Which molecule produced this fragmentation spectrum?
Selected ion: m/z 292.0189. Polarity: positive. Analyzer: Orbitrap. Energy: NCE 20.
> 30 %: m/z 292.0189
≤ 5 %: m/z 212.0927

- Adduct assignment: [M+H]+
- What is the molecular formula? C11H10BrN5
- 2D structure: N1CCN=C1Nc1ccc2nccnc2c1Br
- What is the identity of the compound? brimonidine
